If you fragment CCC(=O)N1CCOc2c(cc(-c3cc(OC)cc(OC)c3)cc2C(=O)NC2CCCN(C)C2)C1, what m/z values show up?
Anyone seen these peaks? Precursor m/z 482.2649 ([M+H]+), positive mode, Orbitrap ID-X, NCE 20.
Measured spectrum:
| m/z | rel. int. | ion |
|---|---|---|
| 98.0960 | 29 | C6H12N+ |
| 368.1488 | 6 | C21H22NO5+ |
| 383.1957 | 3 | C22H27N2O4+ |
| 482.2646 | 100 | C27H36N3O5+ |
